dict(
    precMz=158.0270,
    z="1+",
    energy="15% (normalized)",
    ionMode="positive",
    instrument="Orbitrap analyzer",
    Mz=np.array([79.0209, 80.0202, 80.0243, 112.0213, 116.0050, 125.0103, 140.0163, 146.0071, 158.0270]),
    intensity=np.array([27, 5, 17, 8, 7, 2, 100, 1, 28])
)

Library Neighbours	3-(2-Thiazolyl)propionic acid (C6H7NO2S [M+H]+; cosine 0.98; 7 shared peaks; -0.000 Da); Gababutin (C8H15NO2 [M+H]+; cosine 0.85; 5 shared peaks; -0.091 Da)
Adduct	[M+H]+
Neutral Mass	157.0197
Formula	C6H7NO2S
Fragments	140.0163 C6H6NOS+; 112.0213 C5H6NS+
Smiles	c1(CCC(=O)O)cscn1
